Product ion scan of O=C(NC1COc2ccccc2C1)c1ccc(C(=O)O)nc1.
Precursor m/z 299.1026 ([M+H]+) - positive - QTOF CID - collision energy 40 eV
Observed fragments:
strong (>30%): 131.0494 [C9H7O+] 132.0571 [C9H8O+]
medium (5-30%): 105.0700 [C8H9+] 122.0477 [C6H6N2O+] 253.0973 [C15H13N2O2+]
weak (<5%): 160.0638 [C9H8N2O+] 167.0732 180.0807 208.0764 [C14H10NO+] 223.0864 [C14H11N2O+] 225.1017 [C14H13N2O+] 235.0871 [C15H11N2O+]
